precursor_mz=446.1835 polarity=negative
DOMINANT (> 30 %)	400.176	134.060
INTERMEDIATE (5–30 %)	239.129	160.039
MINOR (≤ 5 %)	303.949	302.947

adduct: [M+HCOO]-
formula: C23H23N5O2
rdbe: 15
smiles: CC(=O)c1cccc(NC(=O)Nc2cccc(-c3ccc(N4CCCC4)nn3)c2)c1
name: 3-(3-ACETYLPHENYL)-1-{3-[6-(PYRROLIDIN-1-YL)PYRIDAZIN-3-YL]PHENYL}UREA
instrument: Orbitrap ID-X
collision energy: NCE 15
